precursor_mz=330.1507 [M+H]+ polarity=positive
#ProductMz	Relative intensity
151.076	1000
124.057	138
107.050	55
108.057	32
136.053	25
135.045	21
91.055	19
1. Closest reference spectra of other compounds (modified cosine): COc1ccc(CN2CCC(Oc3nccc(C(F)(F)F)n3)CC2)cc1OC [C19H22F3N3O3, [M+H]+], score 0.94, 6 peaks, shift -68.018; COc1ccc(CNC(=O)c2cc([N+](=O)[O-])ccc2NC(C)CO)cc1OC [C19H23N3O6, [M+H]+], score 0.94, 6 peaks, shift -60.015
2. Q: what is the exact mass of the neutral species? 329.1427
3. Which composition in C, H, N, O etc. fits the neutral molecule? C19H20FNO3
4. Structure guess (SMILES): COc1ccc(CC(=O)N2CCCc3ccc(F)cc32)cc1OC
5. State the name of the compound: 2-(3,4-dimethoxyphenyl)-1-(7-fluoro-1,2,3,4-tetrahydroquinolin-1-yl)ethan-1-one
6. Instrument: Bruker timsTOF Pro 2
7. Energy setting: 40 eV
8. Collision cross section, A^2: 180.3
